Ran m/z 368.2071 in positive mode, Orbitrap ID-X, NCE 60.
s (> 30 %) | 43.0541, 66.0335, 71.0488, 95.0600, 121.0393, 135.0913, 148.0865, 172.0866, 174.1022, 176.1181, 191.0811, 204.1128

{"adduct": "[M+H]+", "formula": "C20H25N5O2", "fragments": "176.1181 C10H14N3+, 172.0866 C10H10N3+, 148.0865 C8H10N3+, 121.0393 C6H5N2O+, 43.0541 C3H7+", "smiles": "CC(C)C(=O)Nc1cc(C(=O)Nc2cccnc2N2CCCCC2)ccn1"}
